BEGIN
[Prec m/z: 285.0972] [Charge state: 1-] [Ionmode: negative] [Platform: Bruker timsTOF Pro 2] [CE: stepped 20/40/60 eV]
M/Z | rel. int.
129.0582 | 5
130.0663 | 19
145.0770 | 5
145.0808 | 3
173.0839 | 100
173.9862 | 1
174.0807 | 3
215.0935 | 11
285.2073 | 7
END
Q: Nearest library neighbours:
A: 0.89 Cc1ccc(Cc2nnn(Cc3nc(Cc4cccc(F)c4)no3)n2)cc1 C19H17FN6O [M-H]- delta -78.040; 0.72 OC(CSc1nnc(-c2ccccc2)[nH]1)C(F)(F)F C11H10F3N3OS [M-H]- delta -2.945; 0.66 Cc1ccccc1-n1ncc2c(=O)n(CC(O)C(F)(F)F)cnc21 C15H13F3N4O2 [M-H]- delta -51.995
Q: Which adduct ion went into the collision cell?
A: [M-H]-
Q: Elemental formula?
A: C12H13F3N4O
Q: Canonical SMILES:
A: Cc1ccc(Cc2nnn(CC(O)C(F)(F)F)n2)cc1
Q: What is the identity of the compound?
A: 1,1,1-trifluoro-3-{5-[(4-methylphenyl)methyl]-2H-1,2,3,4-tetrazol-2-yl}propan-2-ol
